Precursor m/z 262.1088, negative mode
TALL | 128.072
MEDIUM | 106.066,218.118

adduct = [M-H]-
formula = C14H17NO4
fragments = 218.118 C13H16NO2-, 128.072 C6H10NO2-, 106.066 C7H8N-
groups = carboxylic acid; amide; methoxy; benzene ring
smiles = COC(C(=O)Nc1ccc(C)c(C(=O)O)c1)C1CC1
instrument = Bruker timsTOF Pro 2
collision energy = 40 eV
ccs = 172.6
